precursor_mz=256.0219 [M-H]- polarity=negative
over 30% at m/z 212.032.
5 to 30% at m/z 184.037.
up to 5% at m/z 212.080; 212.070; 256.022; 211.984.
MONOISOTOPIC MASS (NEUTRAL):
257.0300
From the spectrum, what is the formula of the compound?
C11H6F3NO3
Which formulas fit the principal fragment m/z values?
212.032 C10H5F3NO-, 184.037 C9H5F3N-
2D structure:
FC(F)(F)c1cccc(-c2ocnc2C(=O)O)c1
Which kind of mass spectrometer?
Orbitrap ID-X
Energy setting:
NCE 20%
